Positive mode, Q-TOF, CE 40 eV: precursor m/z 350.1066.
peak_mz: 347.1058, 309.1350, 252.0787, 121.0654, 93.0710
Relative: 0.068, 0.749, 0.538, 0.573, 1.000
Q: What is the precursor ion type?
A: [M+H]+
Q: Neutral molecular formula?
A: C17H19NO5S
Q: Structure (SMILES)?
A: c1(CC(=O)O)ccccc1CNS(=O)(=O)c1cc(C)ccc1OC
